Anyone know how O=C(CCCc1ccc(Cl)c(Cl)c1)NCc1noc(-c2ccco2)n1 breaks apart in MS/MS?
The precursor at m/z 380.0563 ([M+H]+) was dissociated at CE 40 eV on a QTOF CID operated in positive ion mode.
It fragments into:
Strong (30-100%): 158.977 [C7H5Cl2+]
Medium (5-30%): 95.013,149.035 [C7H5N2O2+],162.023 [C10H7Cl+],166.062 [C7H8N3O2+],196.993 [C10H7Cl2+],215.003 [C10H9Cl2O+]
CCS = 171.9
